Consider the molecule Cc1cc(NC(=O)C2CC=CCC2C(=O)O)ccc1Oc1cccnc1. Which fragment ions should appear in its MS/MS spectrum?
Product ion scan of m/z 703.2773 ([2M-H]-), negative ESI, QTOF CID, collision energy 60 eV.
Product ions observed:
m/z	Rel. Int.	Ion
107.0489	13	C7H7O-
133.0305	9	C8H5O2-
151.0399	81	C8H7O3-
199.0876	75	C12H11N2O-
305.1296	8	C19H17N2O2-
307.1460	100	C19H19N2O2-
333.1242	29	C20H17N2O3-
